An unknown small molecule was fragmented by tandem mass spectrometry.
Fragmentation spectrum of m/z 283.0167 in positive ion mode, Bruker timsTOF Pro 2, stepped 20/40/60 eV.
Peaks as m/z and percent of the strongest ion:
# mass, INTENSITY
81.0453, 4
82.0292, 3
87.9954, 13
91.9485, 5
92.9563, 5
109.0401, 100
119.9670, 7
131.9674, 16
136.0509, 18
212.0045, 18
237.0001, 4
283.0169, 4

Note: [M+H]+ assumed; M = 283.0167 - 1.0073 = 282.0094 Da.
59 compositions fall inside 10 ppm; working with C9H7ClN6OS (+1.3 ppm; RDBE 9).
Identify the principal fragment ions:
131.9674 C4H3ClNS+, loss of C5H5N5O
119.9670 C3H3ClNS+, loss of C6H5N5O
Fragment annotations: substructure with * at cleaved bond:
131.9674 *Cc1ncc(Cl)s1
119.9670 *c1ncc(Cl)s1
Annotated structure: 3-[(5-chloro-1,3-thiazol-2-yl)methyl]-7-methyl-3H,4H,7H-pyrazolo[3,4-d][1,2,3]triazin-4-one (C9H7ClN6OS), Cn1ncc2c(=O)n(Cc3ncc(Cl)s3)nnc21
